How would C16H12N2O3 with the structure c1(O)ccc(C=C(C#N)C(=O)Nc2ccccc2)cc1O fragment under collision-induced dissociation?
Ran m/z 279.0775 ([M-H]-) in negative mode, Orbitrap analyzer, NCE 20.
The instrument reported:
65.9980   28
160.0399   295 C9H6NO2-
212.0710   30
279.0761   1000 C16H11N2O3-
